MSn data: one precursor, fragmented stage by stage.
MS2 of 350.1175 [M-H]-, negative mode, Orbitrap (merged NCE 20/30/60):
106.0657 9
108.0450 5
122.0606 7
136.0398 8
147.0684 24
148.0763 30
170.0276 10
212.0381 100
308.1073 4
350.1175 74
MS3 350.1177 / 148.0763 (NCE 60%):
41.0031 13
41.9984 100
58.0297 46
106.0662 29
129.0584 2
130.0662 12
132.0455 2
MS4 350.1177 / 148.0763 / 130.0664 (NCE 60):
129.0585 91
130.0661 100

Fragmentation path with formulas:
C16H20N3O4S-, minus C7H10N2O3S gives C9H10NO-, minus H2O gives C9H8N-
Top-ranked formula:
C16H21N3O4S
Enter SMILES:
CC(=O)Nc1cc(S(=O)(=O)N2CCN(C3CC3)C(=O)C2)ccc1C
